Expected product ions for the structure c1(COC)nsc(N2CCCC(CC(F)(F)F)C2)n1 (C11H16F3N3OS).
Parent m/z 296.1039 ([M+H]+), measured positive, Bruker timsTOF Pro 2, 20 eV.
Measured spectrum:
strong (>30%): 264.0782 [C10H13F3N3S+] 296.1044 [C11H17F3N3OS+]
medium (5-30%): 166.0843 [C7H11F3N+] 198.0566
Collision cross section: 158.4
